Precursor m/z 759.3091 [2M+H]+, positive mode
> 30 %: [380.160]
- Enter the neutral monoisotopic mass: 379.1508
- Molecular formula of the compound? C19H20F3N3O2
- Double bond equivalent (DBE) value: 10
- Which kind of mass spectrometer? Bruker timsTOF Pro 2
- CE: 20 eV
- Collision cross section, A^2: 271.0
